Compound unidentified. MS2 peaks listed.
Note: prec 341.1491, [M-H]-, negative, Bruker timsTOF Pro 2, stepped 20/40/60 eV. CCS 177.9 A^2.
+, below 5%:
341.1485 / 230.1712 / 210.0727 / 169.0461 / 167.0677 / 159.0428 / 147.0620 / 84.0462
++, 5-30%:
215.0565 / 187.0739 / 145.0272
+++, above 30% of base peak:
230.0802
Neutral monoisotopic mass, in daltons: 342.1555
Which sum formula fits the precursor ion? C17H20F3N2O2-
What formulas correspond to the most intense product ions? 230.0802 C11H11F3NO-, 215.0565 C10H8F3NO-, 145.0272 C7H4F3-
Annotation, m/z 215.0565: C10H8F3NO-
What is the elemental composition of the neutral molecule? C17H21F3N2O2
What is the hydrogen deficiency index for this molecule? 7
Detected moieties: amide; benzene ring; trifluoromethyl
Structure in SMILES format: FC(F)(F)c1cccc(C(C)(NC(C)=O)C(=O)NC(C)C2CC2)c1
